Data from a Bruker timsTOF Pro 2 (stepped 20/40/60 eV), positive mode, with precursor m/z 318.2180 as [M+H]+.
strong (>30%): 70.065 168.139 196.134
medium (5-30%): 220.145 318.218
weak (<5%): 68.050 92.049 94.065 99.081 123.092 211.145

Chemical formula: C18H27N3O2
Assigned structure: CN(Cc1cccnc1)C(=O)C1CCCN1C(=O)CC(C)(C)C
